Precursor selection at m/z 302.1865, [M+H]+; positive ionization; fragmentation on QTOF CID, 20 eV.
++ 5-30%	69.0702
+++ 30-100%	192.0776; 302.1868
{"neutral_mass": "301.1790", "precursor_ion": "C17H24N3O2+", "fragments": "192.0776 C9H10N3O2+, 69.0702 C5H9+", "formula": "C17H23N3O2", "rdbe": "8", "groups": "amide, pyridine, long alkyl chain", "smiles": "Cc1cc(C(=O)NC2CCCCCCC2)c2c(C)noc2n1", "name": "N-cyclooctyl-3,6-dimethyl-[1,2]oxazolo[5,4-b]pyridine-4-carboxamide"}
